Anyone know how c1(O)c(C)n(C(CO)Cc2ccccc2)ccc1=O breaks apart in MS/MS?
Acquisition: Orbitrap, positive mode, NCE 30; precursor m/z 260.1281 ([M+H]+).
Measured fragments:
126.0546	100	C6H8NO2+
91.0539	84	C7H7+
117.0696	30	C9H9+
260.1286	8	C15H18NO3+
105.0696	6	C8H9+
